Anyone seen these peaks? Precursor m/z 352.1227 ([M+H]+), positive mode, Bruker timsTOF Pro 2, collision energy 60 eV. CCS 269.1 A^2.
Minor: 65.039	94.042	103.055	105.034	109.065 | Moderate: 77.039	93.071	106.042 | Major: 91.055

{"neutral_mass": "351.1140", "precursor_ion": "C17H22NO5S+", "formula": "C17H21NO5S", "rdbe": "8", "groups": "methoxy, sulfonamide, benzene ring, morpholine, furan", "smiles": "COc1ccc(C)cc1S(=O)(=O)N1CCOCC1c1ccc(C)o1"}
